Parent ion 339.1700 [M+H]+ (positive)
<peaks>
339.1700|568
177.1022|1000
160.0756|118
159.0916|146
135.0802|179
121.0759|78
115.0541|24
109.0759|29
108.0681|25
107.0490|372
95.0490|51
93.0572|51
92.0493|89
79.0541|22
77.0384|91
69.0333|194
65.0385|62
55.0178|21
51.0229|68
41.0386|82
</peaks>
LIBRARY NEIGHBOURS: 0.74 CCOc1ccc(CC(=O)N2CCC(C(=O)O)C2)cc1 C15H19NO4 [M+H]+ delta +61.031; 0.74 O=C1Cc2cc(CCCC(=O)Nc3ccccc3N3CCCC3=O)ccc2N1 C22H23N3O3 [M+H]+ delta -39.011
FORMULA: C20H22N2O3
RDBE: 11
SMILES: CCOc1ccc(CC(=O)Nc2cccc(N3CCCC3=O)c2)cc1
NAME: 2-(4-ethoxyphenyl)-N-[3-(2-oxopyrrolidin-1-yl)phenyl]acetamide
INSTRUMENT: Orbitrap ID-X, MSn scans merged into one pseudo-MS2
COLLISION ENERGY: stepped or merged NCE 20/40/45/60
